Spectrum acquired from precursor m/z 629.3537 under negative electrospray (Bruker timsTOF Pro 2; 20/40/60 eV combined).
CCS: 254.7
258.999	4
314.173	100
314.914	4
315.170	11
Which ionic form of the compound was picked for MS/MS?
[2M-H]-
Monoisotopic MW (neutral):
315.1808
Proposed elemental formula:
C15H21N7O
Can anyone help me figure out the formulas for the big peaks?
314.173 C15H20N7O-
